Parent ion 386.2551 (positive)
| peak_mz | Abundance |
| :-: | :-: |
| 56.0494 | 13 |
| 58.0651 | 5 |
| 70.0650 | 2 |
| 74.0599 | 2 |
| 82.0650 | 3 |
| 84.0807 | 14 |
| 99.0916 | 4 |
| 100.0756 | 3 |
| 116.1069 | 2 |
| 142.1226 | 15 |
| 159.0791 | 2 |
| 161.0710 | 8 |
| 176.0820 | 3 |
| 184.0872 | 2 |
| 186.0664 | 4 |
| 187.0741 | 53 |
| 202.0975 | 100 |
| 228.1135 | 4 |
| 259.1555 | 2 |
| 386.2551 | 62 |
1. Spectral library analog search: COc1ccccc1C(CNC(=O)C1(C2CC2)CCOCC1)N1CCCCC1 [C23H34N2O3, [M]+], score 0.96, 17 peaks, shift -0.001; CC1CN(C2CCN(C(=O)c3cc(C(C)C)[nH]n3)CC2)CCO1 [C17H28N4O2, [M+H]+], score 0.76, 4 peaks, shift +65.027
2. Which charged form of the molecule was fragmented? [M+H]+
3. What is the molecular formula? C21H31N5O2
4. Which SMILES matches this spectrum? COc1cccc2ncnc(N3CCN(CC4CN(C(C)C)CCO4)CC3)c12
5. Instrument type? Orbitrap ID-X
6. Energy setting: stepped or merged NCE 20/45/60
